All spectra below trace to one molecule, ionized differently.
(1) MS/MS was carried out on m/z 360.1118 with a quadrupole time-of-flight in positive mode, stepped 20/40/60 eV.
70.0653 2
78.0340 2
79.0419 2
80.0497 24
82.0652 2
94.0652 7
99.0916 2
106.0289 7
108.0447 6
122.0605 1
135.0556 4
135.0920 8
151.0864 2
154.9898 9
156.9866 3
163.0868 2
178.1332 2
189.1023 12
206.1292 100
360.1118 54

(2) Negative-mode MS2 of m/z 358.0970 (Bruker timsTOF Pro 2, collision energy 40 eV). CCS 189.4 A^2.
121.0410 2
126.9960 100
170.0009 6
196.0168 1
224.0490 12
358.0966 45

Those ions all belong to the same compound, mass 359.1045 from 360.1118 as [M+H]+; 359.1043 from 358.0970 as [M-H]-.
formula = C18H18ClN3O3
fragments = from the [M+H]+ precursor, 206.1292 C11H16N3O+; 189.1023 C11H13N2O+; 154.9898 C7H4ClO2+; 135.0920 C8H11N2+; 80.0497 C5H6N+
smiles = c1(C(=O)N2CCC(NC(=O)c3cc(Cl)ccc3O)CC2)ccncc1
